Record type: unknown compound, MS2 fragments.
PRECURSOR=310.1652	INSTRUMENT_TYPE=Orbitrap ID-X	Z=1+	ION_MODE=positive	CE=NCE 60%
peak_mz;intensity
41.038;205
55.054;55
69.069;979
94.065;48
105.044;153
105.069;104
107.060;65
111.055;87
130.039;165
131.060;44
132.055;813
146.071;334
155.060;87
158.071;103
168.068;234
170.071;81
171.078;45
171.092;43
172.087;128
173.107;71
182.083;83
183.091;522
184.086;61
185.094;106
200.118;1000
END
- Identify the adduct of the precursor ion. [M+H]+
- Elemental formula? C17H19N5O
- What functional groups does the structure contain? nitrile, pyridine, piperidine
- SMILES: Cc1ccc(OCC2CCN(c3ncccc3C#N)CC2)nn1
